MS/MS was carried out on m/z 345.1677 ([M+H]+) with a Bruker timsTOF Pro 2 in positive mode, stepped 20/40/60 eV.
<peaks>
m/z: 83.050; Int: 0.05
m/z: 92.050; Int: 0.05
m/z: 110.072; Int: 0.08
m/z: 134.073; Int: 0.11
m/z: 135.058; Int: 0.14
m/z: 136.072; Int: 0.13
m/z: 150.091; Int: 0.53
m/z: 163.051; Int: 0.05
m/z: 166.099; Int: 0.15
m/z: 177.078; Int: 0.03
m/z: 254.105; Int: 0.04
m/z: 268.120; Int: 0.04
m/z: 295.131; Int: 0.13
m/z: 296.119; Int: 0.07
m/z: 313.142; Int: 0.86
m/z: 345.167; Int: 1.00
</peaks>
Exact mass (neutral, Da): 344.1597
Anyone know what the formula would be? C16H20N6O3
Write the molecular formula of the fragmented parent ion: C16H21N6O3+
Annotate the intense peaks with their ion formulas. 313.142 C15H17N6O2+, 295.131 C15H15N6O+, 166.099 C8H12N3O+, 134.073 C7H8N3+, 110.072 C5H8N3+
Which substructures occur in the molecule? amide, methoxy, pyridine
Write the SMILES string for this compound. COCc1nc2n(n1)CCCC2NC(=O)c1cc(C)c(C(N)=O)cn1
Substance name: N2-[2-(methoxymethyl)-5H,6H,7H,8H-[1,2,4]triazolo[1,5-a]pyridin-8-yl]-4-methylpyridine-2,5-dicarboxamide
